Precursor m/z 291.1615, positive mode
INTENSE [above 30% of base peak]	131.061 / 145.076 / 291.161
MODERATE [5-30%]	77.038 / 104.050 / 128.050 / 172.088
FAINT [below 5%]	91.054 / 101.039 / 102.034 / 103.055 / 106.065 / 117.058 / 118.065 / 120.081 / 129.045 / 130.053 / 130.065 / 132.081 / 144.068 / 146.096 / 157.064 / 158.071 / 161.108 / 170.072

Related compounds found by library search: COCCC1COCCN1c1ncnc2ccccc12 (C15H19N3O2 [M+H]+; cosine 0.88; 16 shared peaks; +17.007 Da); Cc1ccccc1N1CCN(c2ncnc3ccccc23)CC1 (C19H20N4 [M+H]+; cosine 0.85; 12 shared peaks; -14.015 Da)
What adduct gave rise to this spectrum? [M+H]+
Candidate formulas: C15H27FS2 (+1.4 ppm), C17H23ClN2 (-2.6 ppm), C18H18N4 (+3.7 ppm), C12H20F2N4O2 (-4.2 ppm); 19 CHNOPSFCl formulas within 10 ppm
Molecular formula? C18H18N4
Can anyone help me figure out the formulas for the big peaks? 172.088 C10H10N3+, 145.076 C9H9N2+, 131.061 C8H7N2+, 128.050 C9H6N+, 77.038 C6H5+
Annotated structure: c1ccc(N2CCN(c3ncnc4ccccc34)CC2)cc1
Instrument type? Bruker timsTOF Pro 2
Which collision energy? 20/40/60 eV combined
CCS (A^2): 170.9
